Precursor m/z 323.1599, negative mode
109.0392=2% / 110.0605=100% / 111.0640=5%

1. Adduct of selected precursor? [M-H]-
2. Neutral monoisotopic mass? 324.1685
3. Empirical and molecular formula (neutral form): C16H24N2O5
4. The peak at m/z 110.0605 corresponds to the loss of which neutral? C10H15NO4
5. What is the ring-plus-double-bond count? 6
6. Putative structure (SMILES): CCOC1CC(NC(=O)c2cc(C(C)C)on2)(C(=O)O)C1(C)C
7. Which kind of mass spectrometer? Bruker timsTOF Pro 2
8. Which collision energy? 40 eV
9. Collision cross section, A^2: 188.1
